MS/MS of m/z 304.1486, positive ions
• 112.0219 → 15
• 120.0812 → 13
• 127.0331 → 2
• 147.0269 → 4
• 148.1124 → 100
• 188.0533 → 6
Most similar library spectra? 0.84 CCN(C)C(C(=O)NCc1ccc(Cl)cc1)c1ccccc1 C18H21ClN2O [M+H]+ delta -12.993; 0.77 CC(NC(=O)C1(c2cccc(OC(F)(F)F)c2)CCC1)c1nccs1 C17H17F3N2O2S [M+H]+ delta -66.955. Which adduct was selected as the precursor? [M+H]+. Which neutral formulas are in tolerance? C13H22FN3O2S (-1.2 ppm), C16H21N3OS (+2.6 ppm), C9H22FN3O7 (-9.4 ppm); 29 CHNOPSFCl formulas within 10 ppm. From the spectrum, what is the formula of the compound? C16H21N3OS. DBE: 8. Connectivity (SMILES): CCN(C)C(C(=O)NCc1csc(C)n1)c1ccccc1. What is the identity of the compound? 2-[ethyl(methyl)amino]-N-[(2-methyl-1,3-thiazol-4-yl)methyl]-2-phenylacetamide. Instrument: Bruker timsTOF Pro 2. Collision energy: 40 eV. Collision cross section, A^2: 172.6.
